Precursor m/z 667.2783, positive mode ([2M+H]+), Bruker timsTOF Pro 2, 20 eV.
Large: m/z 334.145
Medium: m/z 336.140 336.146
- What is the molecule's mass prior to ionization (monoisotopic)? 333.1356
- Which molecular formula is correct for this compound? C16H20ClN5O
